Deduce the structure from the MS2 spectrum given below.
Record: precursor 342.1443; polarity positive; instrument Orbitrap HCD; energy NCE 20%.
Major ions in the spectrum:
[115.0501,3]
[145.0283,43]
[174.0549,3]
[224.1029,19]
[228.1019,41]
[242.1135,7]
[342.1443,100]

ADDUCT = [M+H]+
FORMULA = C18H19N3O4
RDBE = 11
SMILES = C1(=O)CN(C2CCN(C(=O)c3cc4ccccc4o3)CC2)C(=O)N1C
